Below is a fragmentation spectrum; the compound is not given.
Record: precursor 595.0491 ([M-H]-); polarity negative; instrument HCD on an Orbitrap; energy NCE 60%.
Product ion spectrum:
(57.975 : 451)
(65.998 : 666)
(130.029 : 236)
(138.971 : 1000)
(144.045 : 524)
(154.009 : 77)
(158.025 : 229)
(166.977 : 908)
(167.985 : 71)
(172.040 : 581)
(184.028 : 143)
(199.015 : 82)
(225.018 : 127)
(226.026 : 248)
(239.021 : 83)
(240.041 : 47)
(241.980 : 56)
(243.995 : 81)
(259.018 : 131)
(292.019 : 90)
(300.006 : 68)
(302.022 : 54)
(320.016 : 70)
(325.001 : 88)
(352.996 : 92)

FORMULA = C23H13F9N4O3S
GROUPS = amide; methoxy; nitrile; benzene ring; trifluoromethyl
SMILES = COc1cc(C=C(C#N)C(=O)Nc2nnc(C(F)(F)F)s2)ccc1OCc1ccc(C(F)(F)F)cc1C(F)(F)F
